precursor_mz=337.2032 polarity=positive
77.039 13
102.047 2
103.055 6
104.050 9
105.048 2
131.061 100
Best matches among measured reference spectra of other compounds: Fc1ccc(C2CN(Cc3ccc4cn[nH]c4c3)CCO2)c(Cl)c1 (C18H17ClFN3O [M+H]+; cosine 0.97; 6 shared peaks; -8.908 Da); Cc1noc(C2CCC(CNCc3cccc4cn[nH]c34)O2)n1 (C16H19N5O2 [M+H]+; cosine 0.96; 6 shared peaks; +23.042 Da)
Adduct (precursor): [M+H]+
neutral_monoisotopic_mass: 336.1950
Best-fit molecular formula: C20H24N4O
PRECURSOR_FORMULA: C20H25N4O+
Annotate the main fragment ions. 131.061 C8H7N2+, 104.050 C7H6N+, 103.055 C8H7+, 77.039 C6H5+
Connectivity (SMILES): c1cc(CNc2ccc(C)c(NC(=O)C(C)(C)C)c2)c2[nH]ncc2c1
Which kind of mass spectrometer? Bruker timsTOF Pro 2
CE: 60 eV
CCS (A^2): 181.5
